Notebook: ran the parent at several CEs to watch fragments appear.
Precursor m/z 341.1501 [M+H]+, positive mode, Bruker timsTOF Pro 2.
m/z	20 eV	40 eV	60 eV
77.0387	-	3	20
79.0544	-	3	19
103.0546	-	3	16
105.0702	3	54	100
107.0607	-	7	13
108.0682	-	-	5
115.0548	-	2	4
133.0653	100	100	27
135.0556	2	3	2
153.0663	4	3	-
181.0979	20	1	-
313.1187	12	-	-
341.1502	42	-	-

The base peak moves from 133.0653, C9H9O+, at the lowest energy to 105.0702, C8H9+, at the highest.
Main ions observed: 313.1187 C17H17N2O4+; 181.0979 C9H13N2O2+; 133.0653 C9H9O+; 107.0607 C6H7N2+; 105.0702 C8H9+; 103.0546 C8H7+; 79.0544 C6H7+; 77.0387 C6H5+. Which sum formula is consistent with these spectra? C19H20N2O4. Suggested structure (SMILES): CCOC(=O)Nc1ccc(NC(=O)C2CCOc3ccccc32)cc1.
